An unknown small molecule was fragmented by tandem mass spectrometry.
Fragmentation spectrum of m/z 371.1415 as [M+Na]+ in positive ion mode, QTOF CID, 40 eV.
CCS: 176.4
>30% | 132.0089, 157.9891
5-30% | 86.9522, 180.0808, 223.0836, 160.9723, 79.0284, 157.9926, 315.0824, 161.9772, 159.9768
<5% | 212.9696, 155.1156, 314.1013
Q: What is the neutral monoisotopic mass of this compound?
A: 348.1508
Q: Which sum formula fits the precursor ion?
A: C18H24N2NaO3S+
Q: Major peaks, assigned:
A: 223.0836 C12H12N2NaO+, 157.9891 C3H5NNaO3S+, 132.0089 C2H7NNaO2S+, 86.9522 NaO2S+, 79.0284 C4H3N2+
Q: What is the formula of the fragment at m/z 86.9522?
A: NaO2S+
Q: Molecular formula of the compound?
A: C18H24N2O3S
Q: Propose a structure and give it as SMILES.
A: CC(C)(C)S(=O)(=O)CCNC(=O)NCc1ccc2ccccc2c1
